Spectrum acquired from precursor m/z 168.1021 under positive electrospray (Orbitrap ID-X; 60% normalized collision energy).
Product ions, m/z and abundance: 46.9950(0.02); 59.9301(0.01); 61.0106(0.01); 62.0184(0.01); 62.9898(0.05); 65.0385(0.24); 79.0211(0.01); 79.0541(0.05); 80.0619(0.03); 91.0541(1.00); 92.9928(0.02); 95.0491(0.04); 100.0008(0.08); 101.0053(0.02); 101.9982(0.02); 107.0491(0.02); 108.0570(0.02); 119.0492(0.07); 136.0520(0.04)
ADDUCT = [M+H]+
CANDIDATE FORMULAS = C9H13NO2 (+1.2 ppm)
FORMULA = C9H13NO2
DIAGNOSTIC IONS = 91.0541 = benzyl/tropylium
CLASS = Benzenoids > Phenols > Methoxyphenols
SMILES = COc1cc(CCN)ccc1O
NAME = 4-(2-Aminoethyl)-2-methoxyphenol
